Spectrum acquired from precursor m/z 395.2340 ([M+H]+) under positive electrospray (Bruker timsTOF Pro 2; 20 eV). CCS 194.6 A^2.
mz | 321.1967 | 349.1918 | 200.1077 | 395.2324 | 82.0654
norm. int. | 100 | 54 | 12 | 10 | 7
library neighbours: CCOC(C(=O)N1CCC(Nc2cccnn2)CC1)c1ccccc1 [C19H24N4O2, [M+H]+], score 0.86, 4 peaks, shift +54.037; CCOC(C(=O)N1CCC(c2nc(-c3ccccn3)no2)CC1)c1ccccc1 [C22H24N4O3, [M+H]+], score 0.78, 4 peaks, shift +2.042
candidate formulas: C24H30N2O3 (+2.7 ppm), C20H26N8O (+9.6 ppm), C18H32F6O2 (-10.0 ppm); 53 CHNOPSFCl formulas within 10 ppm
formula: C24H30N2O3
precursor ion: C24H31N2O3+
fragments: 349.1918 C22H25N2O2+; 321.1967 C21H25N2O+; 200.1077 C13H14NO+; 82.0654 C5H8N+
smiles: CCOC(C(=O)N1CCC(NC(=O)CCc2ccccc2)CC1)c1ccccc1
